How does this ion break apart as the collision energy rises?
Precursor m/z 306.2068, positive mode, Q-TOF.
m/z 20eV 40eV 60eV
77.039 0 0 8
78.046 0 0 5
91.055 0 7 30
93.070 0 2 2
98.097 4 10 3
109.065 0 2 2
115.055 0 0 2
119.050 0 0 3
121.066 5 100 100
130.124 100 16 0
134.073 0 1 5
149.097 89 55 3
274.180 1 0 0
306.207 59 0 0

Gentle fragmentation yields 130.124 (C7H16NO+) as the main ion, while stronger fragmentation makes 121.066 (C8H9O+) the main ion.
adduct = [M+H]+
formula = C18H27NO3
smiles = CCC(C(=O)N1CCCC(COC)C1)c1ccc(OC)cc1
